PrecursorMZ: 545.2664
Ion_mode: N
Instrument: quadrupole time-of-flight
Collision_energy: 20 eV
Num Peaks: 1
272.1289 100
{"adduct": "[2M-H]-", "neutral_mass": "273.1365", "formula": "C16H19NO3", "fragments": "272.1289 C16H18NO3-"}
